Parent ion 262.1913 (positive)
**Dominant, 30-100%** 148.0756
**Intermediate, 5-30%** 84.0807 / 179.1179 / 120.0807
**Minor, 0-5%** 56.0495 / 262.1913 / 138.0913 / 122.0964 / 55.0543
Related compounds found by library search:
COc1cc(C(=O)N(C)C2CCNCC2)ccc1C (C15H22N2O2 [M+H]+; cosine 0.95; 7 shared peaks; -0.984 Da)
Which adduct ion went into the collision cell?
[M+H]+
Formula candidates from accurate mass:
C15H23N3O (-0.3 ppm), C12H24FN3O2 (-4.7 ppm)
So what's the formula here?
C15H23N3O
Any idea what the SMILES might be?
CN(C)c1cccc(C(=O)N(C)C2CCNCC2)c1
MS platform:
Orbitrap ID-X
CE:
NCE 30
